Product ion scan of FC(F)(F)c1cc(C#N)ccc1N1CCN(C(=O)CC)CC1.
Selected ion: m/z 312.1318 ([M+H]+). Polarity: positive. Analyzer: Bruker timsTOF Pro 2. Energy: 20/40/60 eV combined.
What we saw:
256.106: 1000, 312.133: 199,
193.058: 143, 152.031: 107,
236.100: 91, 216.094: 85,
196.087: 42, 207.074: 37,
187.067: 35, 156.057: 32
Ion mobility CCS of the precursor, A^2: 171.5
